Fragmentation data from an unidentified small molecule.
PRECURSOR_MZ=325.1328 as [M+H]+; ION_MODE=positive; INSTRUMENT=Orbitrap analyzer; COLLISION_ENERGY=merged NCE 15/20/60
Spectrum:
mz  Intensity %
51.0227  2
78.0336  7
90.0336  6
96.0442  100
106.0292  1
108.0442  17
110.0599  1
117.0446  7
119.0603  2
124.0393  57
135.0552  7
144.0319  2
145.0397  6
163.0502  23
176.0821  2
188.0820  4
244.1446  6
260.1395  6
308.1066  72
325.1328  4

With [M+H]+ as the ion type, we get M = 325.1328 - 1.0073 = 324.1255.
Candidate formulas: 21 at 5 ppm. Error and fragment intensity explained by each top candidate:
C14H20N4O3S -0.3 ppm, 100%
C12H14F2N8O -1.0 ppm, 71%
C16H21ClN2O3 +4.5 ppm, 73%
m/z 188.0820 fits C10H10N3O+ from C14H20N4O3S but has no sub-formula in C16H21ClN2O3.
Fragment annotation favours C14H20N4O3S, with a -0.3 ppm error and RDBE of 7.
Observed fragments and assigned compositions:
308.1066 C14H18N3O3S+, loss of ammonia (H3N)
244.1446 C14H18N3O+, loss of H3NO2S
188.0820 C10H10N3O+, loss of C4H11NO2S
145.0397 C8H5N2O+, loss of C6H16N2O2S
117.0446 C7H5N2+, loss of C7H16N2O3S
Fragments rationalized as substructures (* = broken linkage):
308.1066 *S(=O)(=O)c1nc(C(=O)N(C)CCC(C)C)n2ccccc12
244.1446 *c1nc(C(=O)N(C)CCC(C)C)n2ccccc12
188.0820 *CN(C)C(=O)c1nc(*)c2ccccn12
145.0397 *C(=O)c1nc(*)c2ccccn12
Confirmed: n12ccccc1c(S(N)(=O)=O)nc2C(=O)N(C)CCC(C)C (C14H20N4O3S).
